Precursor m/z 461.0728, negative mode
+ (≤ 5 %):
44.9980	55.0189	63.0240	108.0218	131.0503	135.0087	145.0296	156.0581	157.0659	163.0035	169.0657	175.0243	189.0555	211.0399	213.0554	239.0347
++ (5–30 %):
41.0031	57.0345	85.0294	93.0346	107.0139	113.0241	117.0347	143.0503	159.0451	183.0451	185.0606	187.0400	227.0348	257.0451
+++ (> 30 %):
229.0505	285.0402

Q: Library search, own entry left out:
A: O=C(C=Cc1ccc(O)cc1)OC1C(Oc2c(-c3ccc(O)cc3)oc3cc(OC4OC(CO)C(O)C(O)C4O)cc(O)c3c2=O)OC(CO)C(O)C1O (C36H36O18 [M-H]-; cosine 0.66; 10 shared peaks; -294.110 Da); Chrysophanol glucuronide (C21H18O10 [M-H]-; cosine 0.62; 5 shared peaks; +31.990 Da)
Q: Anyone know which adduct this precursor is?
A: [M-H]-
Q: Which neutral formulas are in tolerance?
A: C21H18O12 (+0.5 ppm), C11H20Cl2F4N6O5 (-1.6 ppm), C13H16FN8O8P (-2.6 ppm), C17H18Cl2F2N6O3 (+3.3 ppm), C24H24Cl2O3S (-4.9 ppm); 218 CHNOPSFCl formulas within 5 ppm
Q: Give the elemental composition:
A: C21H18O12
Q: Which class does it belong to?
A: Phenylpropanoids and polyketides > Flavonoids
Q: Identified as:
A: Kaempferol 3-O-glucuronide
Q: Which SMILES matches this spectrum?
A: c1(O)ccc(-c2oc3cc(O)cc(O)c3c(=O)c2OC2OC(C(=O)O)C(O)C(O)C2O)cc1
Q: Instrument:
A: Orbitrap ID-X, MSn scans merged into one pseudo-MS2
Q: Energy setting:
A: stepped or merged NCE 20/30/40/60
